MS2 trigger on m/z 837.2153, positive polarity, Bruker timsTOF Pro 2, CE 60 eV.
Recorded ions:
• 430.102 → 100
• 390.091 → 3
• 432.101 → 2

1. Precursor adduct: [2M+Na]+
2. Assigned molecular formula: C16H20F3N3O4S
